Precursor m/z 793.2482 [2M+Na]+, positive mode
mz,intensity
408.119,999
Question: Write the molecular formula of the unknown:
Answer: C22H18F3NO2
Question: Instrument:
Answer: Bruker timsTOF Pro 2
Question: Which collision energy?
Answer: 20/40/60 eV combined
Question: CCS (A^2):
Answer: 278.5
